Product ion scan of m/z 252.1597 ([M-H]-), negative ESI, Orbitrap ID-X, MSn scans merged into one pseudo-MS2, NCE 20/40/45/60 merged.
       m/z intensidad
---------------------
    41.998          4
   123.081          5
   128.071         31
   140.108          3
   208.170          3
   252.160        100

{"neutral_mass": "253.1678", "formula": "C14H23NO3", "fragments": "128.071 C6H10NO2-; 123.081 C8H11O-; 41.998 CNO-", "diagnostic_ions": "41.998 = cyanate", "smiles": "C1CN(C(=O)C2C(C)(C)C2(C)C)CCC1C(=O)O"}
